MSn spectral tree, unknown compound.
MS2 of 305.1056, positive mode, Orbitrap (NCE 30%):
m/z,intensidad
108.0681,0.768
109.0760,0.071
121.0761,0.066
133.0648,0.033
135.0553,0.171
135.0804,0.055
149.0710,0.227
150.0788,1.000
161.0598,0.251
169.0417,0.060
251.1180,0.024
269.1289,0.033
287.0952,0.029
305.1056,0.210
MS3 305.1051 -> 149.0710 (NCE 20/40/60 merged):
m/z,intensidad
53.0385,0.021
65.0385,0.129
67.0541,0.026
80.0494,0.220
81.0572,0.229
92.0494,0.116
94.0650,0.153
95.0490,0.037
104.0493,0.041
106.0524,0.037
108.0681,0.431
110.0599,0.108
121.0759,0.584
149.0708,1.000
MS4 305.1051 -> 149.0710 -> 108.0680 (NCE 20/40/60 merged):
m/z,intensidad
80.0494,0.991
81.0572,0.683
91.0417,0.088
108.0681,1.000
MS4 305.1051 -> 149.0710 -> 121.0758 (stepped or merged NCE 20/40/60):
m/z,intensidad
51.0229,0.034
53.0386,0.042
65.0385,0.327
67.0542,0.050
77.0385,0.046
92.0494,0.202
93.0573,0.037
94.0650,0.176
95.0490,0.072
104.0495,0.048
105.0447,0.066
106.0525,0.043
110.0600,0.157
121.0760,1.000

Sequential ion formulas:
C16H18ClN2O2+ -(C8H9ClO)-> C8H9N2O+ -(C2HO)-> C6H8N2+
C16H18ClN2O2+ -(C8H9ClO)-> C8H9N2O+ -(CO)-> C7H9N2+
Q: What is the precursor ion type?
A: [M+H]+
Q: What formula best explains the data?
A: C16H17ClN2O2
Q: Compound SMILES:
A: Cc1cc(C)c(OCC(=O)Nc2cccc(C)n2)c(Cl)c1
